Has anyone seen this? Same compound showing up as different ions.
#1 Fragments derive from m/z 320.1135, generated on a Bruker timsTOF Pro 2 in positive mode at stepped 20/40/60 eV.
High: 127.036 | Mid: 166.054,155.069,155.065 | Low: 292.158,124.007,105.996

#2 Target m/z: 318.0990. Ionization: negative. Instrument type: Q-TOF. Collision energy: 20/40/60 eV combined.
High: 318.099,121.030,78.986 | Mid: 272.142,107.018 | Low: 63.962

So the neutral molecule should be 319.1062 from 320.1135 as [M+H]+, 319.1063 from 318.0990 as [M-H]-.
1. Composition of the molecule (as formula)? C14H19F2NO3S
2. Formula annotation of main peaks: from the [M+H]+ precursor, 166.054 C5H12NO3S+, 127.036 C7H5F2+
3. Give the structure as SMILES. CC(C)S(=O)(=O)CC(=O)NC(CC)c1cc(F)ccc1F
